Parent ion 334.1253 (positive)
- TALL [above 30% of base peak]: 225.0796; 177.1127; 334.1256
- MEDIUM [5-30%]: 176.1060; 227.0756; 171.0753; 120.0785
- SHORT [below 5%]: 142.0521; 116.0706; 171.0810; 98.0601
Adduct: [M+Na]+. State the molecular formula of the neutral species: C16H22FNO2S. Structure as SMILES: CC(C(=O)NC1CCCCC1)S(=O)Cc1cccc(F)c1. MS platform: Bruker timsTOF Pro 2. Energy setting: 20 eV. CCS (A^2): 181.8.
